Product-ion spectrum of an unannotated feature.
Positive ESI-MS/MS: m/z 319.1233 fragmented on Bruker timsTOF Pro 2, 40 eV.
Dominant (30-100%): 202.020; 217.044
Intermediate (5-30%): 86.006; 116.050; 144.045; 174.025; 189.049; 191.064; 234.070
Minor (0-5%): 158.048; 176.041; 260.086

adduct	[M+H]+
formula	C15H18N4O2S
smiles	c1(C(=O)NCCNC(C)=O)cnc(SC)n1-c1ccccc1
